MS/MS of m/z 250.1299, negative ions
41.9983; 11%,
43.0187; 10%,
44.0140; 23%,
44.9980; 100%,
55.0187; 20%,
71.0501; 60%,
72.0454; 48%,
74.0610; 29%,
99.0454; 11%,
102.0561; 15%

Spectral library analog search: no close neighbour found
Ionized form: [M+HCOO]-
So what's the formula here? C9H19NO4
Assign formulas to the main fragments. 74.0610 C3H8NO-, 72.0454 C3H6NO-, 71.0501 C4H7O-
Is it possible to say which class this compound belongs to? Fatty amides
Which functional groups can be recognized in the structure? amide; alcohol
What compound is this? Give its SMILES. OCCCNC(=O)C(O)C(C)(C)CO
Which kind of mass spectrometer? Orbitrap ID-X
Energy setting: NCE 60
